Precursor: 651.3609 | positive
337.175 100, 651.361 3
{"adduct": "[2M+Na]+", "formula": "C16H22N6O", "precursor_ion": "C32H44N12NaO2+", "fragments": "337.175 C16H22N6NaO+", "instrument": "Bruker timsTOF Pro 2", "collision_energy": "20 eV", "ccs": "259.8"}
